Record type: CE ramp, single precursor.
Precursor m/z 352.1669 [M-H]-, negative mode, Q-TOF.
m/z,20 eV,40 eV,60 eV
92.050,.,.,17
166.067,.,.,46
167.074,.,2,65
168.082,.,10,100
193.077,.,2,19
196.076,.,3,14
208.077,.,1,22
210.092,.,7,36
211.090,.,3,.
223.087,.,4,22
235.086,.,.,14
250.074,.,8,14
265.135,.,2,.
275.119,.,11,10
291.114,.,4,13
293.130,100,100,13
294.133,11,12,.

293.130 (C18H17N2O2-) is most intense at low collision energy but is overtaken by 168.082 (C12H10N-) at high collision energy.
1. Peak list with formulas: 293.130 C18H17N2O2-, 291.114 C18H15N2O2-, 275.119 C18H15N2O-, 250.074 C15H10N2O2-, 235.086 C15H11N2O-, 223.087 C14H11N2O-, 210.092 C14H12NO-, 208.077 C14H10NO-
2. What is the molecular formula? C20H23N3O3
3. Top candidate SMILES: c1(C(=O)N2CCCC(O)(CC(N)=O)C2)cccc(Nc2ccccc2)c1
4. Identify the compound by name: 2-{3-hydroxy-1-[3-(phenylamino)benzoyl]piperidin-3-yl}acetamide
